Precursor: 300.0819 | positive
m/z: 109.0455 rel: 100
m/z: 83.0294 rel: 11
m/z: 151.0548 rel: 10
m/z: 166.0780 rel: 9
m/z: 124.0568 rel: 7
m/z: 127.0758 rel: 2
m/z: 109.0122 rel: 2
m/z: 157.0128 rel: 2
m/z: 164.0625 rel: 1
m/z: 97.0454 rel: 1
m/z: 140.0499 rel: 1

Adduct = [M+H]+
Neutral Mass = 299.0740
Candidate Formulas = C20H10FNO (-0.1 ppm), C12H14FN3O3S (+2.1 ppm), C8H13N9S2 (+3.6 ppm), C10H18ClNO7 (-8.5 ppm), C10H14ClN7S (+8.8 ppm); 46 CHNOPSFCl formulas within 10 ppm
Formula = C12H14FN3O3S
Fragments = 109.0455 C7H6F+
Diagnostic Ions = 109.0455 = fluorobenzyl
Smiles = Cc1c(F)cccc1S(=O)(=O)Nc1noc(C(C)C)n1
Instrument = Bruker timsTOF Pro 2
Collision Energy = 40 eV
Ccs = 163.6
